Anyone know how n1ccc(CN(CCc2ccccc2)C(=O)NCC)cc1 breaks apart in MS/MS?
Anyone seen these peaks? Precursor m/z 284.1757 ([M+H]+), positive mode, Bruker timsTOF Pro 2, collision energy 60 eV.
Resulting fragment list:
low abundance [below 5%]: 105.071 [C8H9+]. less abundant [5-30%]: 79.042 [C5H5N+], 80.050 [C5H6N+], 92.050 [C6H6N+], 107.061 [C6H7N2+]. abundant [above 30% of base peak]: 93.058 [C6H7N+], 119.061 [C7H7N2+], 120.068 [C7H8N2+].
CCS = 171.4
